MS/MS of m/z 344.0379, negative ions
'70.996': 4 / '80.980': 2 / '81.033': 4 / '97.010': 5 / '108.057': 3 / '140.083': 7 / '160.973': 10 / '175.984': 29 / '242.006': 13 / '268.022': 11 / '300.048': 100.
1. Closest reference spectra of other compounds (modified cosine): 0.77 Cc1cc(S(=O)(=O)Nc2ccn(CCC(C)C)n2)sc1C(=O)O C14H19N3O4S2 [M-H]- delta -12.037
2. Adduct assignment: [M-H]-
3. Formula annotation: C12H15N3O5S2
4. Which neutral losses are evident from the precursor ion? CO2 (carbon dioxide) to 300.048
5. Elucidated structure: COCCn1ccc(NS(=O)(=O)c2cc(C)c(C(=O)O)s2)n1
6. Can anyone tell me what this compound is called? 5-{[1-(2-methoxyethyl)-1H-pyrazol-3-yl]sulfamoyl}-3-methylthiophene-2-carboxylic acid
7. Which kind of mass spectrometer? Bruker timsTOF Pro 2
8. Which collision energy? stepped 20/40/60 eV
9. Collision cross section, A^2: 250.9
